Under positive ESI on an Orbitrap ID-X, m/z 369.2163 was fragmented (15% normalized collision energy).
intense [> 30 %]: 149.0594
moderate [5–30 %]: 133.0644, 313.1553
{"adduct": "[M+H]+", "neutral_mass": "368.2100", "formula": "C22H28N2O3", "fragments": "313.1553 C18H21N2O3+, 149.0594 C9H9O2+, 133.0644 C9H9O+", "rdbe": "10", "class": "Benzene and substituted derivatives / Benzoic acids and derivatives", "name": "Methoxyfenozide", "smiles": "COc1cccc(C(=O)NN(C(=O)c2cc(C)cc(C)c2)C(C)(C)C)c1C"}
